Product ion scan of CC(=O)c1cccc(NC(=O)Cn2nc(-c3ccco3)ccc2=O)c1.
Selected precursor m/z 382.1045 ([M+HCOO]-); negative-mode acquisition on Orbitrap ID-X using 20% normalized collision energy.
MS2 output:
147.0318 = 9.9; 175.0503 = 100.0; 336.0978 = 48.9
